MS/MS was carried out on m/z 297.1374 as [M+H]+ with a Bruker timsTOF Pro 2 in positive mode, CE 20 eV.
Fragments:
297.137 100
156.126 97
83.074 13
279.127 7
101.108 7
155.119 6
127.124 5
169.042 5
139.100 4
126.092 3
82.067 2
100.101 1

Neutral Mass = 296.1292
Precursor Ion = C15H22ClN2O2+
Fragments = 279.127 C15H20ClN2O+; 156.126 C8H16N2O+; 83.074 C5H9N+
Neutral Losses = H2O (water) to 279.127
Formula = C15H21ClN2O2
Rdbe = 6
Groups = amide, primary amine, benzene ring, pyrrolidine, aryl chloride
Smiles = Cc1cc(Cl)ccc1OC(C)C(=O)N1CCC(CN)C1
